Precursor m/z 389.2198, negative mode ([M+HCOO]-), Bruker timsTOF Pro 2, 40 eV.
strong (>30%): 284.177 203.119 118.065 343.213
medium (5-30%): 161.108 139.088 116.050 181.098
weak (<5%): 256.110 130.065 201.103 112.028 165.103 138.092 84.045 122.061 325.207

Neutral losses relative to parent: CH2O2 (formic acid from the adduct) to 343.213. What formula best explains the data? C19H28N4O2. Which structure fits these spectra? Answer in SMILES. NC(=O)CN(CC(=O)NCCN1CCc2ccccc21)C1CCCC1.
